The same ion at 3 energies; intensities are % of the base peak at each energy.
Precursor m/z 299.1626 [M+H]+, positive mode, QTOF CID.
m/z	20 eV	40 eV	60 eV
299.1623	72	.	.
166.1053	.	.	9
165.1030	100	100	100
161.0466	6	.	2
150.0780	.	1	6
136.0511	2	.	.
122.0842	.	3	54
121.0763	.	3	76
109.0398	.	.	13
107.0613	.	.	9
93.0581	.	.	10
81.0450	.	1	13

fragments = 165.1030 C9H13N2O+, 122.0842 C7H10N2+, 121.0763 C7H9N2+, 109.0398 C5H5N2O+, 81.0450 C4H5N2+
formula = C15H18N6O
smiles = Cn1nc(C(C)(C)C)cc1C(=O)Nc1ccnc2ccnn12
name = 3-tert-butyl-1-methyl-N-{pyrazolo[1,5-a]pyrimidin-7-yl}-1H-pyrazole-5-carboxamide
